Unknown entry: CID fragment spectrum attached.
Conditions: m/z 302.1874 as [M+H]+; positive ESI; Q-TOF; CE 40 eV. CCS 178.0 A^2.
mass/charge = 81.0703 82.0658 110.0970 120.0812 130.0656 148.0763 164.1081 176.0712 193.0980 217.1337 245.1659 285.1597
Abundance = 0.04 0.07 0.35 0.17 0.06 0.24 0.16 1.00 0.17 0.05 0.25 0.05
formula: C17H23N3O2
smiles: O=C(NC1CCNC12CCC2)c1cc(=O)[nH]c2c1CCCC2
